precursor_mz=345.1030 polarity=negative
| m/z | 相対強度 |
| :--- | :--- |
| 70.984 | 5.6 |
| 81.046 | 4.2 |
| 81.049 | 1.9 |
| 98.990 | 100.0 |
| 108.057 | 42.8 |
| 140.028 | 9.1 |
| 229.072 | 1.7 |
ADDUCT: [M-H]-
FORMULA: C16H18N4O3S
NAME: 2-[(4-cyclopropyl-4H-1,2,4-triazol-3-yl)sulfanyl]-N-(2,3-dihydro-1,4-benzodioxin-6-yl)propanamide
SMILES: C1CC1n1cnnc1SC(C)C(=O)Nc1ccc2c(c1)OCCO2
INSTRUMENT: Bruker timsTOF Pro 2
COLLISION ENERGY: 60 eV
CCS: 181.8
